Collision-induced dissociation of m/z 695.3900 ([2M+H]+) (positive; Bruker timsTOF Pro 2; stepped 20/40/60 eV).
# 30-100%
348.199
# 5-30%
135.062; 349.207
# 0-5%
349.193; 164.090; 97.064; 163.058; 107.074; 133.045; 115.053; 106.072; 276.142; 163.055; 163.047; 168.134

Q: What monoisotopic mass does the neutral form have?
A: 347.1897
Q: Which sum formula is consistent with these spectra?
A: C20H26FNO3
Q: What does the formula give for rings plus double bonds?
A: 8
Q: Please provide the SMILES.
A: CCOC1CC(O)C12CCN(C(=O)C1(c3ccccc3F)CC1)CC2
